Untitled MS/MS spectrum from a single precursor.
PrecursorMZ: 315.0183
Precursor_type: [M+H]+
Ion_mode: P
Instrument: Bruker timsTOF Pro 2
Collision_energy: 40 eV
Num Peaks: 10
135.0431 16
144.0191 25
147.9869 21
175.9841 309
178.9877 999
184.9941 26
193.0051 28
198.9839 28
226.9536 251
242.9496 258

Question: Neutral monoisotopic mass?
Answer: 314.0104
Question: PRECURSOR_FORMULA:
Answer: C10H11ClF3N2O2S+
Question: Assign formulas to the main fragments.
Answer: 242.9496 C7H3ClF3O2S+; 226.9536 C7H3ClF3OS+; 178.9877 C7H3ClF3+
Question: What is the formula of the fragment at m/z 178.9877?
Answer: C7H3ClF3+
Question: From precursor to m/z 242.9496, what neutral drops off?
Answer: C3H8N2
Question: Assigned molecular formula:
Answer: C10H10ClF3N2O2S
Question: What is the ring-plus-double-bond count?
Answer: 5
Question: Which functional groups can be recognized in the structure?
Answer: secondary amine; sulfonamide; benzene ring; trifluoromethyl; aryl chloride
Question: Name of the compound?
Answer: N-(azetidin-3-yl)-4-chloro-2-(trifluoromethyl)benzene-1-sulfonamide
Question: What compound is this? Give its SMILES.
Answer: C1NCC1NS(=O)(=O)c1ccc(Cl)cc1C(F)(F)F
